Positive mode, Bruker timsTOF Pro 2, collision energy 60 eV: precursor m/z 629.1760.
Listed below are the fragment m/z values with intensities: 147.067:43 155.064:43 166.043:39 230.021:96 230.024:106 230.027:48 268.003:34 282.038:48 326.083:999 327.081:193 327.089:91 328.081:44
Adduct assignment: [2M+Na]+. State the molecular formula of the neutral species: C16H17NO3S. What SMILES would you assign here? O=S(=O)(NC1C=CC(CO)C1)c1cccc2ccccc12.
